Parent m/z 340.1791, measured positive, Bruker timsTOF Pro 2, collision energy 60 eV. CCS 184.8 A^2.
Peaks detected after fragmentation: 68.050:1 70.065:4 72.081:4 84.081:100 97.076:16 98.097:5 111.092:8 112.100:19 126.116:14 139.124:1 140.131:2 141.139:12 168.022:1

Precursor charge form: [M+H]+
Neutral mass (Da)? 339.1714
Deduce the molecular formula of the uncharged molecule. C17H26ClN3O2
Anyone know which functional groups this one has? amide; methoxy; tertiary amine; benzene ring; piperazine; aryl chloride
Structure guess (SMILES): CCN1CCN(C(C)C(=O)Nc2cc(C)c(Cl)cc2OC)CC1
